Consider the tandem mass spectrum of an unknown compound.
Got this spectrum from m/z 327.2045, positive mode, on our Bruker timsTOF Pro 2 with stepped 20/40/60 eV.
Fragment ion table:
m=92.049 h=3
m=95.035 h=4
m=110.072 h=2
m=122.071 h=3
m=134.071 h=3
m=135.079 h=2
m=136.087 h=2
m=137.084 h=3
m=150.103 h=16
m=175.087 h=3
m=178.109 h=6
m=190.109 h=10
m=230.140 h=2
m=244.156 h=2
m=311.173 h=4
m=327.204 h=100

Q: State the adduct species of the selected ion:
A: [M+H]+
Q: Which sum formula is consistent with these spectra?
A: C16H22N8
Q: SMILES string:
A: Cc1nc(C2CCCN(c3cc(C(C)C)nc4ncnn34)C2)n[nH]1
